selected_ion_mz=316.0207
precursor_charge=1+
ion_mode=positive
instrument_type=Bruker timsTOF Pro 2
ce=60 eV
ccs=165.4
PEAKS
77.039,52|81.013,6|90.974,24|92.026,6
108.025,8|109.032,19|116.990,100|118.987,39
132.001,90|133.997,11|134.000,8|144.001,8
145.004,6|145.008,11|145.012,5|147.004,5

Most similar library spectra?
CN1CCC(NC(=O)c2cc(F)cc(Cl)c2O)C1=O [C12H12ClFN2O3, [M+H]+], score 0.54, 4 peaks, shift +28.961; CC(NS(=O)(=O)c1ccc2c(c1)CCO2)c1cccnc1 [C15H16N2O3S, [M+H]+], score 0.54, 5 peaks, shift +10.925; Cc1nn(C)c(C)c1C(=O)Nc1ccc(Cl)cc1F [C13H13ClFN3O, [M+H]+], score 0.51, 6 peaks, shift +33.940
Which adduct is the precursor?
[M+H]+
What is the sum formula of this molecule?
C13H11ClFNO3S
Parent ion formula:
C13H12ClFNO3S+
Propose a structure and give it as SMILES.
COc1ccccc1S(=O)(=O)Nc1ccc(F)c(Cl)c1
